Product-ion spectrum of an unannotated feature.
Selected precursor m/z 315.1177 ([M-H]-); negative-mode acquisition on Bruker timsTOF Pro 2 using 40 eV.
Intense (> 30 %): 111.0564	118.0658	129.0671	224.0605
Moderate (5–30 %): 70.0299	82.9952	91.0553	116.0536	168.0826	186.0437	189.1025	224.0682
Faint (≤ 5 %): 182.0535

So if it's [M-H]-, the molecule itself is 315.1177 + 1.0073 = 316.1250 Da.
My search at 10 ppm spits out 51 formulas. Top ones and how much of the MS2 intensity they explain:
C17H20N2O2S +1.4 ppm, 100%
C14H21FN2O3S -2.3 ppm, 98%
C12H15F3N6O -3.1 ppm, 82%
C14H18F2N2O4 +4.8 ppm, 93%
C10H17FN8OS +6.2 ppm, 95%
C17H20N2O2S explains the most fragment signal, so it is taken as the formula (+1.4 ppm, 9 rings plus double bonds).
Assign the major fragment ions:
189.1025 C11H13N2O-, loss of C6H6OS
182.0535 C8H10N2OS-, loss of C9H9O
129.0671 C5H9N2O2-, loss of C12H10S
118.0658 C8H8N-, loss of C9H11NO2S
111.0564 C5H7N2O-, loss of C12H12OS
91.0553 C7H7-, loss of C10H12N2O2S
82.9952 C4H3S-, loss of C13H16N2O2
70.0299 C3H4NO-, loss of C14H15NOS
The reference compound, CC(=O)NCCC(=O)NC(Cc1ccccc1)c1cccs1, has the formula C17H20N2O2S.
